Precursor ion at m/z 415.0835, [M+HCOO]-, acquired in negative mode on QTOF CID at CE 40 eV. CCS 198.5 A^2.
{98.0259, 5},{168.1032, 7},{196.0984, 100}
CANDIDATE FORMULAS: C17H20Cl2N2O3 (+0.5 ppm), C24H18S2 (+0.8 ppm), C18H15ClN4O3 (+5.5 ppm), C11H22F3O6PS (+7.1 ppm); 159 CHNOPSFCl formulas within 10 ppm
FORMULA: C17H20Cl2N2O3
PRECURSOR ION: C18H21Cl2N2O5-
SMILES: CC(NC(=O)C1CC(=O)N(c2cc(Cl)cc(Cl)c2)C1)C1CCCO1
